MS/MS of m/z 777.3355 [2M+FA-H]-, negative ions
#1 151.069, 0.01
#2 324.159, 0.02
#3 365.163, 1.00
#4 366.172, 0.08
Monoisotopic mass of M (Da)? 366.1692. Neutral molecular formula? C20H22N4O3. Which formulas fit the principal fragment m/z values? 365.163 C20H21N4O3-. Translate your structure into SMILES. CC(=O)Nc1cccc2c1CCN(C(=O)Nc1ccc(C)c(C(N)=O)c1)C2. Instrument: Bruker timsTOF Pro 2. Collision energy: 40 eV. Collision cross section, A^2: 266.1.
